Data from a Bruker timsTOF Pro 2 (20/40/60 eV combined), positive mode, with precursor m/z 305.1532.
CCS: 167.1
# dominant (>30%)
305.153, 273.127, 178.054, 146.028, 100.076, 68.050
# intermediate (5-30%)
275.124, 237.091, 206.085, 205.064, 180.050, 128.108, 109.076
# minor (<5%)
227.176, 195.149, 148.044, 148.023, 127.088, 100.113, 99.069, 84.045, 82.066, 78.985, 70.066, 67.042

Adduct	[M+H]+
Neutral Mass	304.1457
Formula	C13H24N2O4S
Fragments	273.127 C12H21N2O3S+, 178.054 C6H12NO3S+, 146.028 C5H8NO2S+, 100.076 C5H10NO+, 68.050 C4H6N+
Smiles	COC1CC(C(=O)N(C)CC2CCC2)N(S(C)(=O)=O)C1
Name	(2R,4S)-N-(cyclobutylmethyl)-1-methanesulfonyl-4-methoxy-N-methylpyrrolidine-2-carboxamide
